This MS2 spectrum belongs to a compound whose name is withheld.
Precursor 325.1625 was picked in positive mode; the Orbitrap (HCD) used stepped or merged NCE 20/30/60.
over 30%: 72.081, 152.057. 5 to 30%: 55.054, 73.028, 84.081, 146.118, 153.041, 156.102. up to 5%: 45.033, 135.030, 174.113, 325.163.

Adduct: [M+H]+
Formula: C13H20N6O4
Smiles: CC(C)C(N)C(=O)OCCOCn1cnc2c(=O)nc(N)[nH]c21
Name: Valacyclovir
